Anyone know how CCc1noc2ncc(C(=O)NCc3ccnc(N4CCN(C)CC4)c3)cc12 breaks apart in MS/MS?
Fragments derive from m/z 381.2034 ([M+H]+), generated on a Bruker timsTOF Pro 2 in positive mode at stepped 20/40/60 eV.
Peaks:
381.204 100 C20H25N6O2+
350.161 6 C19H20N5O2+
324.146 76 C17H18N5O2+
296.115 17 C15H14N5O2+
175.051 17 C9H7N2O2+
149.095 16
148.088 17 C8H10N3+
147.056 6 C8H7N2O+
134.084 32 C8H10N2+
133.076 7 C8H9N2+
132.068 8 C8H8N2+
121.076 15 C7H9N2+
